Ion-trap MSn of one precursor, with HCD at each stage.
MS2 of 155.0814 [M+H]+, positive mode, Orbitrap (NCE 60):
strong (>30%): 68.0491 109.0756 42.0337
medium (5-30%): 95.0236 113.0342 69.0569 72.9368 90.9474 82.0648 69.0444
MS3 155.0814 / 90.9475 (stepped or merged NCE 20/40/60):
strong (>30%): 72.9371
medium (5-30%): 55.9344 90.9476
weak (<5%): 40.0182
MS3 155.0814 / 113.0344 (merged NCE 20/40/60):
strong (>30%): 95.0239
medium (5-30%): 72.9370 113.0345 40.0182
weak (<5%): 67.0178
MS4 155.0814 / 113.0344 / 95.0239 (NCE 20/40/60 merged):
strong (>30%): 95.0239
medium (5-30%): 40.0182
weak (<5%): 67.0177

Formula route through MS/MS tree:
C7H11N2O2+, minus C3H6 gives C4H5N2O2+, minus H2O gives C4H3N2O+
{"formula": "C7H10N2O2", "smiles": "Cc1nn(C)cc1CC(=O)O"}
